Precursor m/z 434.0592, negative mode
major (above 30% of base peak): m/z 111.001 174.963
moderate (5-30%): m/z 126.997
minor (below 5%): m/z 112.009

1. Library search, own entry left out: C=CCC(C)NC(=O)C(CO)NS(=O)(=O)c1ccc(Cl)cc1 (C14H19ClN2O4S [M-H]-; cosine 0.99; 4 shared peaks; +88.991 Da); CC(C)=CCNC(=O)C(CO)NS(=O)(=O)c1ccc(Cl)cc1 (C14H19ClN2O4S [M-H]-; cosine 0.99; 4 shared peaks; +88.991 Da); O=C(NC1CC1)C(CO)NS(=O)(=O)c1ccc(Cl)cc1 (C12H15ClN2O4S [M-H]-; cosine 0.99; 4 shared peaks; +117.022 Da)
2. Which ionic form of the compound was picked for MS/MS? [M-H]-
3. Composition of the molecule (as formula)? C19H18ClN3O5S
4. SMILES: N(C)(c1c(C)n(C)n(-c2ccccc2)c1=O)S(=O)(=O)c1ccc(Cl)c(C(=O)O)c1
5. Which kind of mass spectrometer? Bruker timsTOF Pro 2
6. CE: 40 eV
7. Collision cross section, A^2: 192.6
